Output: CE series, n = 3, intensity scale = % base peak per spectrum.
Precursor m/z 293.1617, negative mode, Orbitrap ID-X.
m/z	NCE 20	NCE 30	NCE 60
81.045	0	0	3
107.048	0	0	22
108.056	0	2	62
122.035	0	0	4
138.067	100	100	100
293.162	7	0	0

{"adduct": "[M-H]-", "formula": "C14H22N4O3", "smiles": "COCc1cc(NC(=O)NC2CCOC(C)(C)C2)ncn1", "name": "1-(2,2-dimethyloxan-4-yl)-3-[6-(methoxymethyl)pyrimidin-4-yl]urea"}
